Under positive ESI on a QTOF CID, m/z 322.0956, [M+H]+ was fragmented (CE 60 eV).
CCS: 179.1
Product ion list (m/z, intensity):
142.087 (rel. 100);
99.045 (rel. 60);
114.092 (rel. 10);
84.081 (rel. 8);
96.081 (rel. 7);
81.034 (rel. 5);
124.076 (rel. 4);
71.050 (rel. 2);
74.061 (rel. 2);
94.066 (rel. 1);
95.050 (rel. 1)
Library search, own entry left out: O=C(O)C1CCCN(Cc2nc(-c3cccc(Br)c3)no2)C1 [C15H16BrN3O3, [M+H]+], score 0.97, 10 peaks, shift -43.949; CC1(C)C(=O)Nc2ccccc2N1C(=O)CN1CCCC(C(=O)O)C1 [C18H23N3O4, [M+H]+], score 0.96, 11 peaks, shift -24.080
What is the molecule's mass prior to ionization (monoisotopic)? 321.0880
Top-ranked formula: C15H16ClN3O3
Structure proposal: O=C(O)C1CCCN(Cc2nc(-c3ccc(Cl)cc3)no2)C1
